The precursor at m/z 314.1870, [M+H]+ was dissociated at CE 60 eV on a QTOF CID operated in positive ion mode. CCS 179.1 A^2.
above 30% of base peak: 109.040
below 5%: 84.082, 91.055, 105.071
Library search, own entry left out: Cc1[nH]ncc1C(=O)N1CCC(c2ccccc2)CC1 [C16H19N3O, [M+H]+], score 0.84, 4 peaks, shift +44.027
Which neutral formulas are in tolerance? C18H23N3O2 (+2.2 ppm), C8H21F2N9O2 (+3.5 ppm), C8H24FN9OS (-3.6 ppm); 25 CHNOPSFCl formulas within 10 ppm
Top-ranked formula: C18H23N3O2
What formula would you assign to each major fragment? 109.040 C5H5N2O+
functional_groups: amide, benzene ring, piperidine, pyrazole
Give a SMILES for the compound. CCOc1ccccc1C1CCN(C(=O)c2cc(C)n[nH]2)CC1
So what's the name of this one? 4-(2-ethoxyphenyl)-1-(3-methyl-1H-pyrazole-5-carbonyl)piperidine
